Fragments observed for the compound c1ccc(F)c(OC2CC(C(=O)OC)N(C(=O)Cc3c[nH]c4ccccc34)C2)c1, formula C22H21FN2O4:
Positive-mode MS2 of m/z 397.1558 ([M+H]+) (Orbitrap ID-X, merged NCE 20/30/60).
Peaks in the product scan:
**Tall** 240.1030 [C12H15FNO3+], 180.0820 [C10H11FNO+], 130.0650 [C9H8N+], 68.0491 [C4H6N+]
**Medium** 397.1563 [C22H22FN2O4+], 337.1351 [C20H18FN2O2+]
**Short** 128.0706 [C6H10NO2+], 69.0570 [C4H7N+]
